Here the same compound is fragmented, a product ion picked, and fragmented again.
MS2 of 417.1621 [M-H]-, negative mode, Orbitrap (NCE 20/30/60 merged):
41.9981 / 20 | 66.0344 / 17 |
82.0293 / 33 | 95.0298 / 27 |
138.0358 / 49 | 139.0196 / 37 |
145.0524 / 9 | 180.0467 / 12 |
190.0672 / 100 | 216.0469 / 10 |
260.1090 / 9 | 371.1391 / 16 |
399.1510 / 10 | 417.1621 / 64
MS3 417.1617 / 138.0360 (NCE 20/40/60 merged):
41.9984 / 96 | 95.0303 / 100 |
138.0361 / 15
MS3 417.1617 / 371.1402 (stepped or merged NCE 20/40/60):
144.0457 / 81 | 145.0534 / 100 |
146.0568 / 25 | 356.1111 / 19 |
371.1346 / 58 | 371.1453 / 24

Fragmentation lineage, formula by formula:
C25H22FN2O3-, minus C18H17NO2 gives C7H5FNO-
C25H22FN2O3-, minus C2H3F gives C23H19N2O3-
formula: C25H23FN2O3
smiles: O=C(NCc1ccc(-c2ccccc2)cc1)C1CC(O)CN1C(=O)c1ccc(F)cc1
